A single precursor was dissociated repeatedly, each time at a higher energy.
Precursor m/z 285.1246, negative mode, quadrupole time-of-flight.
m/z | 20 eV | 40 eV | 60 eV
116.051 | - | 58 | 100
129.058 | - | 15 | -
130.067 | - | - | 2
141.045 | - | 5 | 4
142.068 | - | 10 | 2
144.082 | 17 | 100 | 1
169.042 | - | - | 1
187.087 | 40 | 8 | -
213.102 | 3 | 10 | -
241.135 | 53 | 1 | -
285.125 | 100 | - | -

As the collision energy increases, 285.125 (C16H17N2O3-) gives way to 116.051 (C8H6N-) as the dominant ion.
- What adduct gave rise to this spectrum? [M-H]-
- Annotated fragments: 241.135 C15H17N2O-; 187.087 C11H11N2O-; 144.082 C10H10N-; 116.051 C8H6N-
- Neutral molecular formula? C16H18N2O3
- Structure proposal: CCn1cc(C(=O)N2CCC(C(=O)O)C2)c2ccccc21
